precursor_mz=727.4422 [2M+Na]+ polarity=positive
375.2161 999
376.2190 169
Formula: C21H28N4O
Fragments: 375.2161 C21H28N4NaO+
Instrument: Bruker timsTOF Pro 2
Collision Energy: 40 eV
Ccs: 263.7
